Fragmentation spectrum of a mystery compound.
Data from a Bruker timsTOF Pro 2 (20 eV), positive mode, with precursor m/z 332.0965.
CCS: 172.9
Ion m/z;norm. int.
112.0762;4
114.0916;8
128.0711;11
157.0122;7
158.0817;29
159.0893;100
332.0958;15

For [M+H]+ the neutral molecule weighs 332.0965 - 1.0073 = 331.0892.
Accurate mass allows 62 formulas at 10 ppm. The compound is C14H18FNO5S (+0.8 ppm, 6 rings plus double bonds).
Fragment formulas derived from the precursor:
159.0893 C7H13NO3+, loss of C7H6FO2S
158.0817 C7H12NO3+, loss of C7H7FO2S
157.0122 C7H6FOS+, loss of C7H13NO4
128.0711 C6H10NO2+, loss of C8H9FO3S
114.0916 C6H12NO+, loss of C8H7FO4S
112.0762 C6H10NO+, loss of C8H9FO4S
Proposed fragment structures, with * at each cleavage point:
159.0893 *N1CC(C)(C)OCC1C(=O)O
158.0817 *N1CC(C)(C)OCC1C(=O)O
114.0916 *C1COC(C)(C)CN1*
112.0762 *C1COC(C)(C)CN1*
Identified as 4-(3-fluoro-4-methylbenzenesulfonyl)-6,6-dimethylmorpholine-3-carboxylic acid (C14H18FNO5S); SMILES: CC1(C)CN(S(=O)(=O)c2ccc(C)c(F)c2)C(C(=O)O)CO1
